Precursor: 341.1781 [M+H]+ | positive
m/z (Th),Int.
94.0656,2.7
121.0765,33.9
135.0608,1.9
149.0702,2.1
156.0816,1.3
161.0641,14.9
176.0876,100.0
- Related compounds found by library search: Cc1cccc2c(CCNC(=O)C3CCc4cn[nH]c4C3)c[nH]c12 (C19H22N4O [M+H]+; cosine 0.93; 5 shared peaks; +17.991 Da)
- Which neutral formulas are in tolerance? C18H28O4S (0.0 ppm), C21H25ClN2 (+0.6 ppm), C16H30F2OS2 (+0.6 ppm), C19H21FN4O (+2.6 ppm), C9H19F3N10O (+3.8 ppm); 43 CHNOPSFCl formulas within 10 ppm
- Which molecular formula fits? C19H21FN4O
- Peak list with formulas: 176.0876 C11H11FN+, 161.0641 C10H8FN+, 121.0765 C7H9N2+
- Which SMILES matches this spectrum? Cn1cc(CCNC(=O)C2CCc3cn[nH]c3C2)c2ccc(F)cc21
- Name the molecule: N-[2-(6-fluoro-1-methyl-1H-indol-3-yl)ethyl]-4,5,6,7-tetrahydro-1H-indazole-6-carboxamide
- MS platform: Bruker timsTOF Pro 2
- Energy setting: 40 eV
- Collision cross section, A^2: 171.9
